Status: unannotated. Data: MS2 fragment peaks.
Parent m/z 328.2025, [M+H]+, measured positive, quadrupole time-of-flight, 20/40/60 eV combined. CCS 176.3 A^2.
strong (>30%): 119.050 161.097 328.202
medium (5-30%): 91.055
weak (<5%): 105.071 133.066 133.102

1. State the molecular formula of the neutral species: C19H25N3O2
2. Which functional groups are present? secondary amine, benzene ring, imidazole
3. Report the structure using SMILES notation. Cn1ccnc1C1OCCC1NCc1cccc2c1OC(C)(C)C2
